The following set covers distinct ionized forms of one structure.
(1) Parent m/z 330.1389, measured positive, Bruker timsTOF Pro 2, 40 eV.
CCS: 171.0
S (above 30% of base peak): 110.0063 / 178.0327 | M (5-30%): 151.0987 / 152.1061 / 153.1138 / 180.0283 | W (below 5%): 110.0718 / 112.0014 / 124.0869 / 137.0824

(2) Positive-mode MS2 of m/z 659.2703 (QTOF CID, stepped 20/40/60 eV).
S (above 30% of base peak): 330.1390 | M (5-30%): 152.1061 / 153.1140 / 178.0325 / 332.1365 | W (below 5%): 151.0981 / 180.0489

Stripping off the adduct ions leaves 329.1316 from 330.1389 as [M+H]+; 329.1315 from 659.2703 as [2M+H]+.
Question: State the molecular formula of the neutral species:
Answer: C16H19N5OS
Question: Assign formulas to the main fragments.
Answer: from the [2M+H]+ precursor, 330.1390 C16H20N5OS+, 178.0325 C9H8NOS+, 153.1140 C7H13N4+, 151.0981 C7H11N4+
Question: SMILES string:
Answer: CCc1nnc2n1CCN(Cc1nc(-c3ccsc3)oc1C)C2
